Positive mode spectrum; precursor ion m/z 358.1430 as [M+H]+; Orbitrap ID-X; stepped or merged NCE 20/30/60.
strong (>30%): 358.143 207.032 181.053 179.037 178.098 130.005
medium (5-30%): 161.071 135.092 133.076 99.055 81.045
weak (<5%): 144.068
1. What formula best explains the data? C18H20ClN5O
2. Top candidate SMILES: CCc1nc2ccc(Cl)cn2c1C(=O)N1CCCC(c2ccn[nH]2)C1
